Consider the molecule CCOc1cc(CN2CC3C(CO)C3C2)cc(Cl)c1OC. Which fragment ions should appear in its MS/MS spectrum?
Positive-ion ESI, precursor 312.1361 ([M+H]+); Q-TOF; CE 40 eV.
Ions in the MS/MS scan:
121.0288=92[C7H5O2+]  128.0023=42[C6H5ClO+]  143.0259=41[C7H8ClO+]  155.9976=138[C7H5ClO2+]  171.0211=1000[C8H8ClO2+]  199.0521=607[C10H12ClO2+]
Collision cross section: 179.2
